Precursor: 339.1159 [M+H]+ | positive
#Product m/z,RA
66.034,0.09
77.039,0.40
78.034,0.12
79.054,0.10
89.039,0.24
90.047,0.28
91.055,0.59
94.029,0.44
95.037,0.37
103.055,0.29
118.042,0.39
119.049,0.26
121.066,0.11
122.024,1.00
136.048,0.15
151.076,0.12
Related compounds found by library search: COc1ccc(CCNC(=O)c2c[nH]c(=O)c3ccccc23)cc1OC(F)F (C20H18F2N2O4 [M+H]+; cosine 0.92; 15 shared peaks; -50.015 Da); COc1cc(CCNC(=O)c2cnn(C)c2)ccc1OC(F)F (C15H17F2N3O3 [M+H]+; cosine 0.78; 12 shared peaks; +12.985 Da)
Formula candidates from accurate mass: C16H16F2N2O4 (+2.4 ppm), C12H15FN8OS (+3.7 ppm), C16H16F6O (-5.7 ppm), C13H16FN6O2P (+8.8 ppm), C11H15ClN10O (-9.6 ppm); 82 CHNOPSFCl formulas within 10 ppm
Formula: C16H16F2N2O4
Lost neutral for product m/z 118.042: C8H11F2N2O3
Groups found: amide; methoxy; benzene ring; pyridine
SMILES: COc1cc(CCNC(=O)c2ccc(=O)[nH]c2)ccc1OC(F)F
MS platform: Bruker timsTOF Pro 2
Collision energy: 60 eV
CCS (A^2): 170.1
